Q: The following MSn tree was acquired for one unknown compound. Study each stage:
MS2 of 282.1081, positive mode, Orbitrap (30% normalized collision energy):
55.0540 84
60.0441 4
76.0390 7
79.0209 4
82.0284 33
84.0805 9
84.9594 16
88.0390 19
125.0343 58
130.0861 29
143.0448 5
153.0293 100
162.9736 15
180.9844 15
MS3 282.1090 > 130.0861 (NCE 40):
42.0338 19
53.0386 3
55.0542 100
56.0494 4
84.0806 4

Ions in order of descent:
C12H16N3O5+ -(C6H4N2O3)-> C6H12NO2+
Adduct	[M+H]+
Formula	C12H15N3O5
Name	2-[N-(cyclopropylmethyl)-2-(2,4-dioxo-1,2,3,4-tetrahydropyrimidin-1-yl)acetamido]acetic acid
Smiles	O=C(O)CN(CC1CC1)C(=O)Cn1ccc(=O)[nH]c1=O
